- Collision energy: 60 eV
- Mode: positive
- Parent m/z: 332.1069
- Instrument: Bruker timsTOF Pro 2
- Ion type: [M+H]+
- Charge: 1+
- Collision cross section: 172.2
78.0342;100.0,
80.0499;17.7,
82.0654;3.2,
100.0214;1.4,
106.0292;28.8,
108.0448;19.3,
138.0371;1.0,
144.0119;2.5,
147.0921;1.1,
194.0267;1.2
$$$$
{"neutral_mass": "331.0991", "precursor_ion": "C16H18N3O3S+", "fragments": "108.0448 C6H6NO+, 106.0292 C6H4NO+, 82.0654 C5H8N+, 80.0499 C5H6N+, 78.0342 C5H4N+", "formula": "C16H17N3O3S", "rdbe": "10", "groups": "carboxylic acid, amide, pyridine, piperidine, thiazole", "smiles": "Cc1nc(C2CCN(C(=O)c3cccnc3)CC2)sc1C(=O)O"}
